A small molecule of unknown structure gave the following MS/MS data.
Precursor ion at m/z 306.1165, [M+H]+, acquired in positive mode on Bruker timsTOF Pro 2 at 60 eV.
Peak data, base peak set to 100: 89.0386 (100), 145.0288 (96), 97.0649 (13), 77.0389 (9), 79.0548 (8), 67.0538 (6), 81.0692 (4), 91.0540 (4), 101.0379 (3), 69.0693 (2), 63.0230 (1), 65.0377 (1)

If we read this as [M+H]+, the neutral should be 306.1165 - 1.0073 = 305.1092 Da.
Q: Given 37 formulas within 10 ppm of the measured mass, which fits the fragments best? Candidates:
C14H13F2N5O +1.3 ppm, 100%
C16H19NO3S +2.2 ppm, 100%
C16H16FNO4 +9.5 ppm, 100%
Coverage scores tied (C16H19NO3S, C14H13F2N5O); formula set to C16H19NO3S (+2.2 ppm, RDBE 8).
Peak-by-peak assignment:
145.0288 C9H5O2+, loss of C7H15NOS
97.0649 C6H9O+, loss of C10H11NO2S
89.0386 C7H5+, loss of C9H15NO3S
79.0548 C6H7+, loss of C10H13NO3S
77.0389 C6H5+, loss of C10H15NO3S; phenyl
Fragment-to-structure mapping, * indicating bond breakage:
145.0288 *C(=O)c1cc2ccccc2o1
97.0649 *CC1(*)CCOCC1
All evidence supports C16H19NO3S with the connectivity CSC1(CNC(=O)c2cc3ccccc3o2)CCOCC1.
